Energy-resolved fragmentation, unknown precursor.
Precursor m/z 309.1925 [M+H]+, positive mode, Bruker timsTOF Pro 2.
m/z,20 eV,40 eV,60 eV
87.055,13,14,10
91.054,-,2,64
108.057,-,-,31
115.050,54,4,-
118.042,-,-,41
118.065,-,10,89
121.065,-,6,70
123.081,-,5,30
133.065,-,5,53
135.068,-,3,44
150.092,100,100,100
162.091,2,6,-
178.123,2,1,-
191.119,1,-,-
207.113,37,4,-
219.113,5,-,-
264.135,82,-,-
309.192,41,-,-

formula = C15H24N4O3
smiles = COc1cccc(C(CNC(=O)CNC(=O)CN)N(C)C)c1
name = 2-amino-N-({[2-(dimethylamino)-2-(3-methoxyphenyl)ethyl]carbamoyl}methyl)acetamide
